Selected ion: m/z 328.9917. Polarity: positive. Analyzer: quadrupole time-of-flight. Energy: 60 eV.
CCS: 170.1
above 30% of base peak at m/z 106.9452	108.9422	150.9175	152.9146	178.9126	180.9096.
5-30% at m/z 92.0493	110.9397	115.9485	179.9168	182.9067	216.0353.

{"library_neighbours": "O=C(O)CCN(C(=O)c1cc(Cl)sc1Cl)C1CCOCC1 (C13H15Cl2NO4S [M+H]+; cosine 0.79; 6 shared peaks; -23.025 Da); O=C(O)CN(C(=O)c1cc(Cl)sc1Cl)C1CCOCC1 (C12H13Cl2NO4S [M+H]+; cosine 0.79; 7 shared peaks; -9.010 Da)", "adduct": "[M+H]+", "neutral_mass": "327.9840", "formula": "C13H10Cl2N2O2S", "smiles": "CC(=O)Nc1cccc(NC(=O)c2cc(Cl)sc2Cl)c1"}
